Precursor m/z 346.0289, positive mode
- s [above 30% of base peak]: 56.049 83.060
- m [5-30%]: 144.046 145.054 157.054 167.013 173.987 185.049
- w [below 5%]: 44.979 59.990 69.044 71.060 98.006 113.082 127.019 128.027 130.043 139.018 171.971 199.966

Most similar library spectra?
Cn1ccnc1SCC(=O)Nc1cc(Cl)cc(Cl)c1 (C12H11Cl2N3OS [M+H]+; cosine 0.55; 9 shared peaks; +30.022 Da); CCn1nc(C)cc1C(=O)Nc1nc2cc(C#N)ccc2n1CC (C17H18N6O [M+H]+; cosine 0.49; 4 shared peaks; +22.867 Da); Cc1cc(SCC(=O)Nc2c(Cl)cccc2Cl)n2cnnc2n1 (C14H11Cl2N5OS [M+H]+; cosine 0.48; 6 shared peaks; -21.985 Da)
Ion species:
[M+H]+
Possible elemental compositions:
C10H6ClF6N5 (+0.1 ppm), C12H13Cl2N5OS (-0.5 ppm), C12H12ClF4NO2S (+0.8 ppm), C16H4FN7S (-4.8 ppm); 54 CHNOPSFCl formulas within 5 ppm
Candidate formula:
C12H13Cl2N5OS
Groups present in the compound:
amide, thioether, benzene ring, aryl chloride
Title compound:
2-[(4-amino-5-ethyl-4H-1,2,4-triazol-3-yl)sulfanyl]-N-(3,5-dichlorophenyl)acetamide
Candidate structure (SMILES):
Clc1cc(Cl)cc(NC(=O)CSc2nnc(CC)n2N)c1
Instrument:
Orbitrap ID-X
Which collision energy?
NCE 60
